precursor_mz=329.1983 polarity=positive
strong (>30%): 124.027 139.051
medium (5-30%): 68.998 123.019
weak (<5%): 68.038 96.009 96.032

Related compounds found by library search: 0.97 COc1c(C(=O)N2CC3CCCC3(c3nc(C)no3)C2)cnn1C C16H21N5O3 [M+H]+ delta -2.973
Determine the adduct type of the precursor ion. [M+H]+
Exact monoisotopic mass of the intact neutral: 328.1899
Which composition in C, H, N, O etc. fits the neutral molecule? C18H24N4O2
Which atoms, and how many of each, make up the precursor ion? C18H25N4O2+
Putative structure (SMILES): CCC1CN(c2ccccc2)CCN1C(=O)c1cnn(C)c1OC
Instrument: Bruker timsTOF Pro 2
Which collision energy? 60 eV
Collision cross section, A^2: 180.8
